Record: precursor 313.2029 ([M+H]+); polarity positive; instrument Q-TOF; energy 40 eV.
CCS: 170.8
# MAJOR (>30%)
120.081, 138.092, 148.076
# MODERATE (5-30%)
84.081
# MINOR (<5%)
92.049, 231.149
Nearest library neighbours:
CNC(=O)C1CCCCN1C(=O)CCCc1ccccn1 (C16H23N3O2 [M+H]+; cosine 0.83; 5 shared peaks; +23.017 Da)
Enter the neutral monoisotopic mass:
312.1950
Formula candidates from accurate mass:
C18H24N4O (+2.0 ppm), C16H29N2O2P (-3.3 ppm), C8H25FN10S (-3.9 ppm), C17H29ClN2O (-3.9 ppm), C10H28N6O3S (+4.0 ppm); 20 CHNOPSFCl formulas within 10 ppm
Which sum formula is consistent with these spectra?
C18H24N4O
State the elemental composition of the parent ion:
C18H25N4O+
Structure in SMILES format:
Cc1cnn(CC2CCCN2C(=O)CCCc2ccccn2)c1
